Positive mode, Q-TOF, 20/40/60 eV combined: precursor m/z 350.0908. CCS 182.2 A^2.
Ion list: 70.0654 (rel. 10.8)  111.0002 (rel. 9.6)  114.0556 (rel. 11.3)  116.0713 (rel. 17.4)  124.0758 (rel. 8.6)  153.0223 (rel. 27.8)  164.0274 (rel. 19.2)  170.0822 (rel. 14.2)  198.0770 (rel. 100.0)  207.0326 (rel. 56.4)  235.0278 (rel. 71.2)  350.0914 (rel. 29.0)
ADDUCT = [M+H]+
FORMULA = C16H16ClN3O4
SMILES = O=C(O)C1CCCN1C(=O)CCc1nc(-c2ccc(Cl)cc2)no1
